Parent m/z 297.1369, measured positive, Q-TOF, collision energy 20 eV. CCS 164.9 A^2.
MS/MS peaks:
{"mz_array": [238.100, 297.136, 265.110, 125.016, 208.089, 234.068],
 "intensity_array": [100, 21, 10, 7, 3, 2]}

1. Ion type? [M+H]+
2. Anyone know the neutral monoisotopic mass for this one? 296.1292
3. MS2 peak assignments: 265.110 C14H18ClN2O+, 238.100 C13H17ClNO+, 125.016 C7H6Cl+
4. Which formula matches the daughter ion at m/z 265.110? C14H18ClN2O+
5. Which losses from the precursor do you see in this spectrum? CH4O (methanol) to 265.110
6. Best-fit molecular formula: C15H21ClN2O2
7. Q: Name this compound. 1-[(2-chlorophenyl)methyl]-2-(methoxymethyl)-N-methylpyrrolidine-2-carboxamide
8. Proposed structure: CNC(=O)C1(COC)CCCN1Cc1ccccc1Cl
